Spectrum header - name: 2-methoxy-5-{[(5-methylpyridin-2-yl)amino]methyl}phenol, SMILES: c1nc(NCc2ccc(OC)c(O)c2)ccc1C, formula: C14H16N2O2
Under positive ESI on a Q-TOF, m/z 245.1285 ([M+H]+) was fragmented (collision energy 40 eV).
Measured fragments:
Large, >30%: 137.060 [C8H9O2+] 122.037 [C7H6O2+]. Medium, 5-30%: 94.043 [C6H6O+] 121.077 [C7H9N2+]. Small, <5%: 92.051 [C6H6N+].
CCS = 156.7
